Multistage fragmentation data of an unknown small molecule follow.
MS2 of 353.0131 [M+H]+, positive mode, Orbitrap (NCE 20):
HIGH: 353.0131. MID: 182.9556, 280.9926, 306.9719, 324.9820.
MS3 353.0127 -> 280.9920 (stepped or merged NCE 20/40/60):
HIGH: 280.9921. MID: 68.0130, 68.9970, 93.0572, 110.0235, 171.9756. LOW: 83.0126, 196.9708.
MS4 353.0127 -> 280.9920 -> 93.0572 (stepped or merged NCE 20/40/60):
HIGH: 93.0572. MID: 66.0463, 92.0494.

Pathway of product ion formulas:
C14H14BrN2O4+ -(C3H4O2)-> C11H10BrN2O2+
{"formula": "C14H13BrN2O4", "smiles": "C(C)OC(=O)c1nn(-c2cccc(Br)c2)c(=O)cc1OC"}
